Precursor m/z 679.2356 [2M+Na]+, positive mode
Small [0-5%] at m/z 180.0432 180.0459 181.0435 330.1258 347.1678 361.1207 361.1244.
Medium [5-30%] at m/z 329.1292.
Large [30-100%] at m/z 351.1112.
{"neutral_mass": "328.1223", "formula": "C18H17FN2O3", "groups": "amide; benzene ring; aryl fluoride", "smiles": "CC(=O)Nc1ccc(F)c(C(=O)N2c3ccccc3OCC2C)c1", "instrument": "Bruker timsTOF Pro 2", "collision_energy": "20/40/60 eV combined", "ccs": "248.2"}
